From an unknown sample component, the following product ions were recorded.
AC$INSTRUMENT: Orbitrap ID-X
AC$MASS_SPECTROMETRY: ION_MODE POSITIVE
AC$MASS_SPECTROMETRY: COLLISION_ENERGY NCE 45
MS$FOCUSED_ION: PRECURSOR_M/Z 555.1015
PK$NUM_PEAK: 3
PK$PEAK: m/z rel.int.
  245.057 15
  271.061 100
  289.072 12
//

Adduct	[M+Na]+
Fragments	289.072 C15H13O6+, 271.061 C15H11O5+
Formula	C27H20N2O10
Rdbe	19
Class	Benzenoids > Benzene and substituted derivatives > Diphenylethers
Groups	ester, lactam, imide, aldehyde, phenol, methoxy, benzene ring
Name	Dethiosecoemestrin
Smiles	c1cc(C(=O)OC2C=COC=C3C=C4C(=O)N(C)C(=O)C(=O)N4C32)cc(Oc2cc(C=O)ccc2O)c1OC
Reported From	Aspergillus striatus, Aspergillus foveolatus
